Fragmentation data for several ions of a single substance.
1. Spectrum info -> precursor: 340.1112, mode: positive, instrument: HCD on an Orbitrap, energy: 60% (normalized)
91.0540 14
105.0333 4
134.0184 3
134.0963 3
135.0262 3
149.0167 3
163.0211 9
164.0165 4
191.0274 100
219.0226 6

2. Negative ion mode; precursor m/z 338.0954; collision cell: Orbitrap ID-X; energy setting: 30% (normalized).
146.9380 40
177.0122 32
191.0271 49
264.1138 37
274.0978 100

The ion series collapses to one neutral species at 339.1039 from 340.1112 as [M+H]+; 339.1027 from 338.0954 as [M-H]-.
What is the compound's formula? C18H17N3O2S. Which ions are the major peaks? from the [M+H]+ precursor, 191.0274 C9H7N2OS+, 163.0211 C9H7OS+, 149.0167 C7H5N2S+, 91.0540 C7H7+. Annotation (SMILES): Cc1cc(C)cc(NC(=O)CSc2ccc(-c3ccco3)nn2)c1.
